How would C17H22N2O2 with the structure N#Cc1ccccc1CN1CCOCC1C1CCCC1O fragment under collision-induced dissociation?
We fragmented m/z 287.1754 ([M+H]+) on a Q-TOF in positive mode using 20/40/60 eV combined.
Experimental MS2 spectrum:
<mz>201.103 116.050 287.176 269.165 159.093 89.039 177.104 85.053 173.072 153.116 130.066 173.108 145.077 187.088</mz>
<h>100 99 90 45 25 19 9 5 5 5 3 3 3 3</h>
<label>"C12H13N2O+" "C8H6N+" "C17H23N2O2+" "C17H21N2O+" "C10H11N2+" "C7H5+" "C10H13N2O+" "C4H7NO+" "C10H9N2O+" "C9H15NO+" "C9H8N+" "C11H13N2+" "C9H9N2+" "C11H11N2O+"</label>
